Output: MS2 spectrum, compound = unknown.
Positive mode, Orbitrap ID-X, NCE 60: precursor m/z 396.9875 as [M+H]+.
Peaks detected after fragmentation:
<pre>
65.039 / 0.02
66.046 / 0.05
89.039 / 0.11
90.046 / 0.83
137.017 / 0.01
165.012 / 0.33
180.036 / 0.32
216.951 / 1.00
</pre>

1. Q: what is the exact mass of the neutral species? 395.9793
2. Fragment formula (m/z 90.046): C7H6+
3. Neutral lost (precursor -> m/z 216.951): C8H8N2OS
4. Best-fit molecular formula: C15H13IN2OS
5. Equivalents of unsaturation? 10
6. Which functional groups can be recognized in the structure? methoxy, thioether, benzene ring, imidazole
7. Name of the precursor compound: 2-{[(3-IODOPHENYL)METHYL]SULFANYL}-5-METHOXY-1H-1,3-BENZODIAZOLE
8. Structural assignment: COc1ccc2nc(SCc3cccc(I)c3)[nH]c2c1
